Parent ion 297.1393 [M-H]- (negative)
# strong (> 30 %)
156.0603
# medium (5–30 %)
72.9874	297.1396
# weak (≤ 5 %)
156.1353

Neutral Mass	298.1463
Formula	C13H22N4O2S
Precursor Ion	C13H21N4O2S-
Fragments	156.0603 C6H10N3S-
Name	1-(4-methyloxan-4-yl)-3-[5-(2-methylpropyl)-1,3,4-thiadiazol-2-yl]urea
Smiles	CC(C)Cc1nnc(NC(=O)NC2(C)CCOCC2)s1
Instrument	Bruker timsTOF Pro 2
Collision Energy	stepped 20/40/60 eV
Ccs	179.8
